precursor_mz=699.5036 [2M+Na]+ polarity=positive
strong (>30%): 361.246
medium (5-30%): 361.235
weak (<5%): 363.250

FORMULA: C19H34N2O3
RDBE: 4
INSTRUMENT: Bruker timsTOF Pro 2
COLLISION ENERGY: 60 eV
CCS: 280.7
